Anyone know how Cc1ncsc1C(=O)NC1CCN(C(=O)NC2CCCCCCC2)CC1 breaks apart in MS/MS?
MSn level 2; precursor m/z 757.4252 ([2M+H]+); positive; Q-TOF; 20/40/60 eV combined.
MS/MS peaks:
abundant: m/z 379.216 [C19H31N4O2S+]; 226.102 [C10H16N3OS+]
less abundant: m/z 252.081; 269.106 [C11H17N4O2S+]; 84.081 [C5H10N+]; 126.001 [C5H4NOS+]
